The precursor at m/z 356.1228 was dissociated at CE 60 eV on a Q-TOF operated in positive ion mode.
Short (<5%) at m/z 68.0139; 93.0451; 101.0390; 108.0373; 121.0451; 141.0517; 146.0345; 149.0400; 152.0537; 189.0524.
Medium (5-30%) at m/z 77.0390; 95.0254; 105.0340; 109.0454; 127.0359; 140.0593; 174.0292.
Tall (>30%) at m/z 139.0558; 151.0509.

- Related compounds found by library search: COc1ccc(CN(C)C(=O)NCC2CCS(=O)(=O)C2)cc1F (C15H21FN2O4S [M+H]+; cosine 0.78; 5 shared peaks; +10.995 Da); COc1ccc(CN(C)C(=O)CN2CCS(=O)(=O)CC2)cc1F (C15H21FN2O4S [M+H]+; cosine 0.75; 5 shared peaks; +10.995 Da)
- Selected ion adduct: [M+H]+
- what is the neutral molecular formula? C16H16F3N3O3
- Formula, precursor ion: C16H17F3N3O3+
- Motif-indicating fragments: 77.0390 = phenyl
- Enter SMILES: COc1ccc(C(NC(=O)c2cc3n(n2)CCCO3)C(F)F)cc1F
